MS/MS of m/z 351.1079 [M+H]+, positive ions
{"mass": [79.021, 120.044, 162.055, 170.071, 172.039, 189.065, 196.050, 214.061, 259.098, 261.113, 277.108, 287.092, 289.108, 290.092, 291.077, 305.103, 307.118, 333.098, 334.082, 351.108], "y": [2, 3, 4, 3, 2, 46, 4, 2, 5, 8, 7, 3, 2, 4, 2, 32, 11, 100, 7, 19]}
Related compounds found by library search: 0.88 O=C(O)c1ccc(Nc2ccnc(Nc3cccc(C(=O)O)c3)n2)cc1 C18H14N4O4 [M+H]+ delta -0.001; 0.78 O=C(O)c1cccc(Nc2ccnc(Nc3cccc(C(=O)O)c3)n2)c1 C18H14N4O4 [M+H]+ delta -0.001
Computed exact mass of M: 350.1015
Formula: C18H14N4O4
Which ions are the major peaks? 334.082 C18H12N3O4+, 333.098 C18H13N4O3+, 307.118 C17H15N4O2+, 305.103 C17H13N4O2+, 261.113 C16H13N4+
Groups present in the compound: carboxylic acid, aniline nitrogen, benzene ring, pyrimidine
Resolved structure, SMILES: O=C(O)c1ccc(Nc2nccc(Nc3cccc(C(=O)O)c3)n2)cc1
Instrument: Orbitrap ID-X
CE: NCE 45
